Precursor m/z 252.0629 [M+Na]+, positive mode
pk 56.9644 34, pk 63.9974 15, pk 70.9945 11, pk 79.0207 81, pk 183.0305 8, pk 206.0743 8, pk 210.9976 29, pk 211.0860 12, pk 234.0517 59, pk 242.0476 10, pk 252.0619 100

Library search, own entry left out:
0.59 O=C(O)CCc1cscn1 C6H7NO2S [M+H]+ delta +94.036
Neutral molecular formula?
C13H11NO3
What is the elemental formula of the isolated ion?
C13H11NNaO3+
Inferred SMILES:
Cc1cccc(-c2ccc(C(=O)O)c(=O)[nH]2)c1
Instrument:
Orbitrap ID-X
Energy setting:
stepped or merged NCE 20/30/60
